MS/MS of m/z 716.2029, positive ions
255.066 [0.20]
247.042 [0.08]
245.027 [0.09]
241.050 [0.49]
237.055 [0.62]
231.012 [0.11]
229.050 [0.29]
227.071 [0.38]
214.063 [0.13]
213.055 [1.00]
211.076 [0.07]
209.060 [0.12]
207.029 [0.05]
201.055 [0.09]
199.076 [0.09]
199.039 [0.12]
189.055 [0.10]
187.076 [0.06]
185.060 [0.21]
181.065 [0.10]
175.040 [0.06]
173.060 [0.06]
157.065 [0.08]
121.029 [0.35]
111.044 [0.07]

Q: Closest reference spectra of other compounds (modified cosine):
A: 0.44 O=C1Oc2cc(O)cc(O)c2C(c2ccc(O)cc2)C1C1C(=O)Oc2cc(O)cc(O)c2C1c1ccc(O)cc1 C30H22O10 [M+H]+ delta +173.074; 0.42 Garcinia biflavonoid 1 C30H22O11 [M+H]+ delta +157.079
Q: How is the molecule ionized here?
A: [M+NH4]+
Q: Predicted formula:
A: C34H34O14S
Q: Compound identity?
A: (-)-BE-52440A
Q: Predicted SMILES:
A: COC(=O)CC1CC2(SC34CC(CC(=O)OC)OC(C)C3(O)C(=O)c3c(O)cccc3C4=O)C(=O)c3cccc(O)c3C(=O)C2(O)C(C)O1
Q: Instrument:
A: Orbitrap ID-X
Q: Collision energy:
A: NCE 60
